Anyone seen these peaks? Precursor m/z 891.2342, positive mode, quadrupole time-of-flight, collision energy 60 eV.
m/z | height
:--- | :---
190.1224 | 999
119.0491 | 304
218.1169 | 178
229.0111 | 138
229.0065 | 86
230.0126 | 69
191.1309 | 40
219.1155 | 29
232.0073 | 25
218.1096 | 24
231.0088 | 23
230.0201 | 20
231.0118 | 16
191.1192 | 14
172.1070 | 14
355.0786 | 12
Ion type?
[2M+H]+
Formula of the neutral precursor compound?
C21H23N3O4S2
Connectivity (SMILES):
C(C)(C)C(NC(=O)c1cccc(C)c1)C(=O)Nc1nc2ccc(S(C)(=O)=O)cc2s1
